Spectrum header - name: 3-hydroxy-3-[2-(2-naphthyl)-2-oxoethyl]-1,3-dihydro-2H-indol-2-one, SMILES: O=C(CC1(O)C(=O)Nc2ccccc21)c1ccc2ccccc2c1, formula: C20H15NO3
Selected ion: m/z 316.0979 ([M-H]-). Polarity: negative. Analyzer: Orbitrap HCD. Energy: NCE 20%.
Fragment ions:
	146.024(100%) = C8H4NO2-
	254.098(11%) = C19H12N-
	272.108(6%) = C19H14NO-
	144.045(4%) = C9H6NO-
